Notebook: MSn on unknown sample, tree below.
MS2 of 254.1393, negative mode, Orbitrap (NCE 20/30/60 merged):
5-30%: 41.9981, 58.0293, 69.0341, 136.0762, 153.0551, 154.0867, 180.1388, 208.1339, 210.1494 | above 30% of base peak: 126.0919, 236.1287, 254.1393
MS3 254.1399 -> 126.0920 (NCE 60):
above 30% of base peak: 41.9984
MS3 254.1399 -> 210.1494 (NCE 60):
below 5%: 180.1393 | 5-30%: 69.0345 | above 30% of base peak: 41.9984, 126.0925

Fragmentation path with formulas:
C13H20NO4- -(C6H8O3)-> C7H12NO-
C13H20NO4- -(CO2)-> C12H20NO2-
Question: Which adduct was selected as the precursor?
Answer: [M-H]-
Question: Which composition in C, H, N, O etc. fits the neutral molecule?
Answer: C13H21NO4
Question: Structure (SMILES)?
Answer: OCC1(CNC(=O)C2CCCC(C(=O)O)C2)CC1
